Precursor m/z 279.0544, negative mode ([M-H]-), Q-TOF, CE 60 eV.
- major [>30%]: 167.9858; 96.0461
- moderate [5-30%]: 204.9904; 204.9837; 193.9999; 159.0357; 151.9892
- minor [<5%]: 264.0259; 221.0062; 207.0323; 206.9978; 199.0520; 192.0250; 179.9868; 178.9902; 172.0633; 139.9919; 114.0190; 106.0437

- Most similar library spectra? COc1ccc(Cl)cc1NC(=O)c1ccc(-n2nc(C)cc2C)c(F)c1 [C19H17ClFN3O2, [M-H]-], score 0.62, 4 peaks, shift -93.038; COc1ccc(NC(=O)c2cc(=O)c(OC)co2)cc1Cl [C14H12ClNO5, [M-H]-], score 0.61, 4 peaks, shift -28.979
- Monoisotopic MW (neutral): 280.0615
- Possible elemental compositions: C13H13ClN2O3 (+0.7 ppm), C8H10F2N4O5 (-0.9 ppm), C8H13FN4O4S (-8.8 ppm); 43 CHNOPSFCl formulas within 10 ppm
- So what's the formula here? C13H13ClN2O3
- What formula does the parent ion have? C13H12ClN2O3-
- Note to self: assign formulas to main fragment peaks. 167.9858 C7H3ClNO2-, 151.9892 C7H3ClNO-, 96.0461 C5H6NO-
- Name: N-(4-chloro-3-methoxyphenyl)-2,4-dimethyl-1,3-oxazole-5-carboxamide
- What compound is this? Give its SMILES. COc1cc(NC(=O)c2oc(C)nc2C)ccc1Cl
